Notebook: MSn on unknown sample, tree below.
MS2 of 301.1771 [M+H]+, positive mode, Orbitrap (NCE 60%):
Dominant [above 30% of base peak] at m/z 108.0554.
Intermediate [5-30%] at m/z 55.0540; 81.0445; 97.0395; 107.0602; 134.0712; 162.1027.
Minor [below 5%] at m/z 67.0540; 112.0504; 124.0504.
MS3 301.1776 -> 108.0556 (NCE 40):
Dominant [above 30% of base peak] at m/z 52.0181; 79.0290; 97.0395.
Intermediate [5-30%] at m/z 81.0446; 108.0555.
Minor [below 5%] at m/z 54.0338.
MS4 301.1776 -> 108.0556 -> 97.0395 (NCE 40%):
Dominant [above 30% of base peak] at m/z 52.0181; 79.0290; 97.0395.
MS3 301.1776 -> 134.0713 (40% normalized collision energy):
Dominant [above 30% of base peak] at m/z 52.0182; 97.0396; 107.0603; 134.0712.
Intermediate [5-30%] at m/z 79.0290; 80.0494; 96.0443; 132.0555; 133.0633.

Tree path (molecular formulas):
C15H21N6O+ -(C10H15N3O)-> C5H6N3+
C15H21N6O+ -(C8H13N3O)-> C7H8N3+
Question: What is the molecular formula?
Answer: C15H20N6O
Question: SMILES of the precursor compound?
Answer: CCOc1cc(NC2CCN(c3cnccn3)CC2)ncn1
